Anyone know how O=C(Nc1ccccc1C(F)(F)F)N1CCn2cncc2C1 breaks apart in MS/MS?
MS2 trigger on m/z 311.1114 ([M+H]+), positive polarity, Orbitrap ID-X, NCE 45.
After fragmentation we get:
44.0495 [14] (C2H6N+)
81.0446 [69] (C4H5N2+)
99.0552 [2] (C4H7N2O+)
124.0869 [100] (C6H10N3+)
168.0257 [5] (C8H4F2NO+)
171.0555 [3]
191.0616 [8] (C10H8FN2O+)
211.0681 [3] (C10H9F2N2O+)
